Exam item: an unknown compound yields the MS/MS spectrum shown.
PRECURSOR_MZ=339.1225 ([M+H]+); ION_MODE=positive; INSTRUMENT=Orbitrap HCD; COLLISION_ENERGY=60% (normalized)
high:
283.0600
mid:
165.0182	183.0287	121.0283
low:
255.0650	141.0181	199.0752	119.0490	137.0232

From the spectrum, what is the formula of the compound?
C20H18O5
Canonical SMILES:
c1(-c2coc3cc4c(c(O)c3c2=O)CCC(C)(C)O4)ccc(O)cc1
Proper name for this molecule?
Dihydroalpinumisoflavone
Usual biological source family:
Fabaceae
